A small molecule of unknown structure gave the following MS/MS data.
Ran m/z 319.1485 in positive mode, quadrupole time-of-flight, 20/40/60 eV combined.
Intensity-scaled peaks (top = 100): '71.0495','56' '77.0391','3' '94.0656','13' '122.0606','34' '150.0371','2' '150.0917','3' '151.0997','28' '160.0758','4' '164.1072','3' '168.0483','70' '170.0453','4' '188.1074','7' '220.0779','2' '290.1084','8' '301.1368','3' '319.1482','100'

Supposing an [M+H]+ ion, M works out to 319.1485 - 1.0073 = 318.1412 Da.
Accurate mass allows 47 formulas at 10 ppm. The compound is C17H22N2O2S (+3.2 ppm, 8 rings plus double bonds).
What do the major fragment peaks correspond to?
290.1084 C15H18N2O2S+, loss of C2H5
168.0483 C8H10NOS+, loss of C9H13NO
151.0997 C9H13NO+, loss of C8H10NOS
150.0917 C9H12NO+, loss of C8H11NOS
122.0606 C7H8NO+, loss of C10H15NOS
94.0656 C6H8N+, loss of C11H15NO2S
71.0495 C4H7O+, loss of C13H16N2OS
Substructure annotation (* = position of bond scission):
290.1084 *Oc1cc(C)ccc1NCc1csc(C2CCCO2)n1
168.0483 *Cc1csc(C2CCCO2)n1
151.0997 *Nc1ccc(C)cc1OCC
150.0917 *Nc1ccc(C)cc1OCC
Formula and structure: C17H22N2O2S; c1(CNc2ccc(C)cc2OCC)csc(C2CCCO2)n1
